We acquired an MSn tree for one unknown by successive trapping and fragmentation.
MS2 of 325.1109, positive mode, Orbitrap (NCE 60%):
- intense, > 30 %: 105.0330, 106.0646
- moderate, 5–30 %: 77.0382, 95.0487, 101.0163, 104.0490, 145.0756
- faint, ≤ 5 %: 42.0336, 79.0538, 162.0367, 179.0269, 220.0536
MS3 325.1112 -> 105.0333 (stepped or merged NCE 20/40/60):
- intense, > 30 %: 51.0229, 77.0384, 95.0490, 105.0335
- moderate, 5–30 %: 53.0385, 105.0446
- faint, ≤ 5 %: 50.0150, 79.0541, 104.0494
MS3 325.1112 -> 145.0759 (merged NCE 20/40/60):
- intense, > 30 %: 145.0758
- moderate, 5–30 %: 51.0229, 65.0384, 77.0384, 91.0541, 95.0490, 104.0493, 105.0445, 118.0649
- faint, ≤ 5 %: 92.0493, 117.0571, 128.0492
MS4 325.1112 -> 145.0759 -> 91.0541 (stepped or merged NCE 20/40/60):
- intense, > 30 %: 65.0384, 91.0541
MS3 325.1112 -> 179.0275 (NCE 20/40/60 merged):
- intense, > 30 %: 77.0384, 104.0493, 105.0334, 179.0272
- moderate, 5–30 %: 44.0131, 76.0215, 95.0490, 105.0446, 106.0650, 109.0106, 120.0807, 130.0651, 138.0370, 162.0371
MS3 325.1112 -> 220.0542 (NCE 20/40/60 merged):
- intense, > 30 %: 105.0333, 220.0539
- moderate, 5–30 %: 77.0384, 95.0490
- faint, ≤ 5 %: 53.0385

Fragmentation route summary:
C17H17N4OS+ -(C10H12N4S)-> C7H5O+
C17H17N4OS+ -(C8H8N2OS)-> C9H9N2+ -(C2H2N2)-> C7H7+
C17H17N4OS+ -(C9H10N2)-> C8H7N2OS+
C17H17N4OS+ -(C7H7N)-> C10H10N3OS+
Name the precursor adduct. [M+H]+
Formula: C17H16N4OS
Deduced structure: O=C(NC(=S)NC1=NN(c2ccccc2)CC1)c1ccccc1
